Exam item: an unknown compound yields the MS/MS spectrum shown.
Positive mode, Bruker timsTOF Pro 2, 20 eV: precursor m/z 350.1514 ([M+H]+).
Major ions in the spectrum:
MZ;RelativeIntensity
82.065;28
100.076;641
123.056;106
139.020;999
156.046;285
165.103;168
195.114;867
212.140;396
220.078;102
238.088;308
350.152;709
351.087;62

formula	C17H20FN3O4
smiles	CC(C)c1noc(C2(NC(=O)c3cccc(F)c3O)CCOCC2)n1
